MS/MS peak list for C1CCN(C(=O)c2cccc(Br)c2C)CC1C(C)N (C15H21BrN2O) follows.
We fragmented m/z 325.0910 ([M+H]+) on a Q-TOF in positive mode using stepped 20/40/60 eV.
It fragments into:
strong (>30%): 168.9654 [C7H6Br+] 196.9606 [C8H6BrO+] 308.0654 [C15H19BrNO+]
medium (5-30%): 89.0398 [C7H5+] 90.0475 [C7H6+] 325.0917 [C15H22BrN2O+]
